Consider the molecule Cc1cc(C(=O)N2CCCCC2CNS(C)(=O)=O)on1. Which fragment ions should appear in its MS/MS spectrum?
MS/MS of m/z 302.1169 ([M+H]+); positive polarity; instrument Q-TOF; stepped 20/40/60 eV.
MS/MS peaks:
large, over 30%: 302.117, 207.113. medium, 5 to 30%: 206.130, 134.060, 126.092, 110.024, 106.065, 98.097, 82.029, 81.070. small, up to 5%: 224.140, 139.051.
CCS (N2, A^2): 163.7
